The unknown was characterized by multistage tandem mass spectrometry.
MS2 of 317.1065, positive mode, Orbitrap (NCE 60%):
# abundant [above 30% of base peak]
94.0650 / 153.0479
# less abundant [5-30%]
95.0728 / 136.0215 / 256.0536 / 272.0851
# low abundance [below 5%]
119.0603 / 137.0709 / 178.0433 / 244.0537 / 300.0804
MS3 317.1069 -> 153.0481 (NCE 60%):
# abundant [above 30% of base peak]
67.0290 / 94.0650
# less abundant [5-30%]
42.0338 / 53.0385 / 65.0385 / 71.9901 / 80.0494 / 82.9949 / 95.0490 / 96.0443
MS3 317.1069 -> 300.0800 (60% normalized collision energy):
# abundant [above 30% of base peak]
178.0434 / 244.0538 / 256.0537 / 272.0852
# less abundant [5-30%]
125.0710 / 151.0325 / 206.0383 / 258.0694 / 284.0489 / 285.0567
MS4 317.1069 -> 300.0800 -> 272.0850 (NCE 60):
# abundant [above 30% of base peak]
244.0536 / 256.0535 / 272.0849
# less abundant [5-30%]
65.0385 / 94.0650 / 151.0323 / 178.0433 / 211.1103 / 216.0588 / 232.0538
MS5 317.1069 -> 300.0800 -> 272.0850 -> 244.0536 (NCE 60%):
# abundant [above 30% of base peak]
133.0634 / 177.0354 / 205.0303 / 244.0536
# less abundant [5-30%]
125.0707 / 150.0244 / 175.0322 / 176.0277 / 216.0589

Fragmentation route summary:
C15H17N4O2S+ -(C8H8N2O2)-> C7H9N2S+
C15H17N4O2S+ -(H3N)-> C15H14N3O2S+ -(CO)-> C14H14N3OS+ -(C2H4)-> C12H10N3OS+
Determine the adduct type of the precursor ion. [M+H]+. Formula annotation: C15H16N4O2S. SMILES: Cc1cc(C)nc(SCC(=O)Nc2oc(C)c(C)c2C#N)n1. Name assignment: N-(3-cyano-4,5-dimethyl-2-furyl)-2-[(4,6-dimethyl-2-pyrimidinyl)sulfanyl]acetamide.
